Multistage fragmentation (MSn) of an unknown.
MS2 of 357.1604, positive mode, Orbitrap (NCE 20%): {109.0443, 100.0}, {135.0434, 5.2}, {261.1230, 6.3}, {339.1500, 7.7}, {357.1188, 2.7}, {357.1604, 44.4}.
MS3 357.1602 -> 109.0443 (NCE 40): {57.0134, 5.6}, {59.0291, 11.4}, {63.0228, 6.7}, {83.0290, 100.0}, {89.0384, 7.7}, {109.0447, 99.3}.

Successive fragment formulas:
C20H22FN2O3+ -(C13H16N2O3)-> C7H6F+
Which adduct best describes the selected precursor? [M+H]+
What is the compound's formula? C20H21FN2O3
Write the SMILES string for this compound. O=C(COc1ccccc1)NCC1CC(=O)N(Cc2ccc(F)cc2)C1
